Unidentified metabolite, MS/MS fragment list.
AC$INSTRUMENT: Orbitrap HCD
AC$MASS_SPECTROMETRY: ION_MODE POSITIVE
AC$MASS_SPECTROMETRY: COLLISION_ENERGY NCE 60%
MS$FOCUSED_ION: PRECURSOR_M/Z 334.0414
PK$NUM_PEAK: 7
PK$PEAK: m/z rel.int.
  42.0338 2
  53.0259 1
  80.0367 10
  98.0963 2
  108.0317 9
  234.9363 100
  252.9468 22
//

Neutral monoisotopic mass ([M+H]+): 334.0414 - 1.0073 = 333.0341 Da
Allowing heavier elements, C11H16IN3O fits at +0.9 ppm (RDBE 5).
Top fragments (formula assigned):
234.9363 C5H4IN2O+, loss of C6H13N
108.0317 C5H4N2O+, loss of C6H13IN
80.0367 C4H4N2+, loss of C7H13INO
Solution: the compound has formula C11H16IN3O and SMILES Cn1cc(I)c(C(=O)N2CCCCCC2)n1.
A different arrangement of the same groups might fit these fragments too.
